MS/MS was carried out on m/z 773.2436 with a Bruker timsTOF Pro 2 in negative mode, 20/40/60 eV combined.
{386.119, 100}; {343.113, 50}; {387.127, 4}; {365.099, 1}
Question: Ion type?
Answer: [2M-H]-
Question: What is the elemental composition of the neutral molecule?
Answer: C19H21N3O4S
